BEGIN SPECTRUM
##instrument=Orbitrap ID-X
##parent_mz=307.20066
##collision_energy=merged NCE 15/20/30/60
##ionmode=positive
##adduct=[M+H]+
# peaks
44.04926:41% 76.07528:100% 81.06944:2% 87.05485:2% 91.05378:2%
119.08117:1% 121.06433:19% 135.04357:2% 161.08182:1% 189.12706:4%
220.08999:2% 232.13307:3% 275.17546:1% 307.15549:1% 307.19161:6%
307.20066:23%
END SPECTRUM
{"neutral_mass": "306.1943", "precursor_ion": "C17H27N2O3+", "fragments": "121.06433 C8H9O+; 76.07528 C3H10NO+; 44.04926 C2H6N+", "formula": "C17H26N2O3", "rdbe": "6", "groups": "methoxy, urea, benzene ring", "smiles": "COCCNC(=O)NCC1(c2ccc(OC)cc2)CCCC1"}
